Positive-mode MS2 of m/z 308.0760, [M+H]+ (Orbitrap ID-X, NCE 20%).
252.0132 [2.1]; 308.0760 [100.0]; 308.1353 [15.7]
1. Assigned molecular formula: C14H18BrN3
2. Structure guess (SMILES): CCCCN(CC)c1ncnc2ccc(Br)cc12
